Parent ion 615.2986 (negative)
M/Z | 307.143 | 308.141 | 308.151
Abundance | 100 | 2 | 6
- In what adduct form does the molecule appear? [2M-H]-
- What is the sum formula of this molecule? C19H20N2O2
- Instrument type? Bruker timsTOF Pro 2
- Collision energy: 20 eV
- Collision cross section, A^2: 254.3
